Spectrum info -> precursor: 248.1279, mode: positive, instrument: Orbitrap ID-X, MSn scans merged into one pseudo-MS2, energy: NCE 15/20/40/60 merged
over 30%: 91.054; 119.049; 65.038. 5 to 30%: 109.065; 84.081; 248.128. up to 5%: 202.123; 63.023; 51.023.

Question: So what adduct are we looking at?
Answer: [M+H]+
Question: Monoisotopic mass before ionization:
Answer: 247.1208
Question: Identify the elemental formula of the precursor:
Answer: C14H18NO3+
Question: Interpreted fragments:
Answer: 202.123 C13H16NO+; 119.049 C8H7O+; 91.054 C7H7+; 84.081 C5H10N+; 65.038 C5H5+
Question: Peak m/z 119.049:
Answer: C8H7O+
Question: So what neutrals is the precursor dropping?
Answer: CH2O2 (formic acid (or H2O + CO)) to 202.123
Question: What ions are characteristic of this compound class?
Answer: 84.081 = tetrahydropyridinium (piperidine type)
Question: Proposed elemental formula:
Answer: C14H17NO3
Question: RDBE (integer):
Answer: 7
Question: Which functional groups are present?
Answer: carboxylic acid; amide; benzene ring; piperidine
Question: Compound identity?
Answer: 1-(4-METHYLBENZOYL)PIPERIDINE-2-CARBOXYLIC ACID
Question: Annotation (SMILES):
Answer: c1cc(C)ccc1C(=O)N1CCCCC1C(=O)O
